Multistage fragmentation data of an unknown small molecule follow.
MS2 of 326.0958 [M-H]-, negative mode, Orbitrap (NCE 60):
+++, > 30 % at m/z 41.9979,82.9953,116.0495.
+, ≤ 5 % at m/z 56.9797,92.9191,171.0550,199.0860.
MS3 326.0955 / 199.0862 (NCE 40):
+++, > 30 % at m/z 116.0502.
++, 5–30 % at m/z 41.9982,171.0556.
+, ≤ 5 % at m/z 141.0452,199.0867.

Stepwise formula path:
C17H16N3O2S-, minus C5H5NOS gives C12H11N2O-
Formula	C17H17N3O2S
Smiles	O=C(NCCCNC(=O)c1cccs1)c1cc2ccccc2[nH]1
Name	N-{3-[(thiophen-2-ylcarbonyl)amino]propyl}-1H-indole-2-carboxamide
